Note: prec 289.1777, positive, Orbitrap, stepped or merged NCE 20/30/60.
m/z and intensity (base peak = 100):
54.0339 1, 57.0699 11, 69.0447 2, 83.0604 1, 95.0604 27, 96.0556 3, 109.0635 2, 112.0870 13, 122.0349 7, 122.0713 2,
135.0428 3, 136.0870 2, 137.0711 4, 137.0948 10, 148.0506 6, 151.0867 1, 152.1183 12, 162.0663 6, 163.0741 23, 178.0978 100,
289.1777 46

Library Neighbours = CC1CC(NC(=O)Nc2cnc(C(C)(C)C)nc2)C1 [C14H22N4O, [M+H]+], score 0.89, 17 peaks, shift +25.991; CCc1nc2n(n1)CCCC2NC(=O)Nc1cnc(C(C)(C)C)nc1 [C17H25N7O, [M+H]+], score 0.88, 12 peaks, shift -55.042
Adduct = [M+H]+
Formula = C14H20N6O
Fragments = 178.0978 C9H12N3O+, 163.0741 C8H9N3O+, 152.1183 C8H14N3+, 137.0948 C7H11N3+, 122.0349 C5H4N3O+, 112.0870 C5H10N3+, 95.0604 C5H7N2+, 57.0699 C4H9+
Smiles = Cn1cc(CNC(=O)Nc2cnc(C(C)(C)C)nc2)cn1
